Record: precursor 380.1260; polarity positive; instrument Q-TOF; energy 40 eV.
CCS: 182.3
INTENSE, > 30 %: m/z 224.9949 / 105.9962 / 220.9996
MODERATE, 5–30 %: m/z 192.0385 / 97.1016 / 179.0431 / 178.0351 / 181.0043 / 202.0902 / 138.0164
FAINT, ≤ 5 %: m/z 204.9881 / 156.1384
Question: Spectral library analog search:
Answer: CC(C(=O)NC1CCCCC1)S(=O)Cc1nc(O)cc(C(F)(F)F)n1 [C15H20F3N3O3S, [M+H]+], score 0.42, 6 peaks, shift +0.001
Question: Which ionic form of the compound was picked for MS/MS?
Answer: [M+H]+
Question: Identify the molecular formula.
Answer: C15H20F3N3O3S
Question: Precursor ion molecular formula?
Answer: C15H21F3N3O3S+
Question: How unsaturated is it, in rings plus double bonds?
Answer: 6
Question: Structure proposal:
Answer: CC1CCC(NC(=O)CS(=O)Cc2nc(O)cc(C(F)(F)F)n2)CC1
